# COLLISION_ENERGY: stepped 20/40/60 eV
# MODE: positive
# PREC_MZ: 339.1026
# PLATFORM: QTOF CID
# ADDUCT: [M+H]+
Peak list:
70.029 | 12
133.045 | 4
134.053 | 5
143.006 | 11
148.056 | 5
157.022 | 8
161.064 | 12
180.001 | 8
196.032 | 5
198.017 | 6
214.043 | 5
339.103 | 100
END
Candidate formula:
C15H16ClFN4O2
Q: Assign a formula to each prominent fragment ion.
161.064 C10H8FN+; 143.006 C7H5ClF+; 70.029 C3H4NO+
What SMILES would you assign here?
CCn1nncc1C(=O)N1CCOC(c2ccc(F)cc2Cl)C1
